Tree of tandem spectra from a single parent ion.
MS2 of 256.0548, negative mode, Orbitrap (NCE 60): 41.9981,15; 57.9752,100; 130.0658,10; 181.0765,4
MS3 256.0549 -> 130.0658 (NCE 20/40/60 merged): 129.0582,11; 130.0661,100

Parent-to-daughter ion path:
C13H10N3OS- -(C4H2N2OS)-> C9H8N-
Question: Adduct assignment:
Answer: [M-H]-
Question: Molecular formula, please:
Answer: C13H11N3OS
Question: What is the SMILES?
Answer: CC1=Nc2ccccc2C1=Cc1[nH]c(=S)[nH]c1O
Question: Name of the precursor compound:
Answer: PKG drug G1
